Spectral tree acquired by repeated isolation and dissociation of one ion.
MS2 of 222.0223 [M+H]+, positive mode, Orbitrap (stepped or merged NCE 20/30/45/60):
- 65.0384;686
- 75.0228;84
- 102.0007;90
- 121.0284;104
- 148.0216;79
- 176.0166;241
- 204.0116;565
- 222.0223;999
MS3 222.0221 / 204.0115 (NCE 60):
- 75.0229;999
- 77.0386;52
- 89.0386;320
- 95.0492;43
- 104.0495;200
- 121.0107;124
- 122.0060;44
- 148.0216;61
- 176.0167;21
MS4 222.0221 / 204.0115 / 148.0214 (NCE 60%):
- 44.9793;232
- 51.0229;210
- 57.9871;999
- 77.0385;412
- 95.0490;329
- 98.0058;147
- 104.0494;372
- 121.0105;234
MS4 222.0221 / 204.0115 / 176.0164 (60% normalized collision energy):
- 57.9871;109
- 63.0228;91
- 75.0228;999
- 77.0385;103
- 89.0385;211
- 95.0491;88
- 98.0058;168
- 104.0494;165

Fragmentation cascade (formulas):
C10H8NO3S+, minus H2O gives C10H6NO2S+, minus C2O2 gives C8H6NS+
C10H8NO3S+, minus H2O gives C10H6NO2S+, minus CO gives C9H6NOS+
1. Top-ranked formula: C10H7NO3S
2. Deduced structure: O=C(O)c1cccc(Oc2nccs2)c1
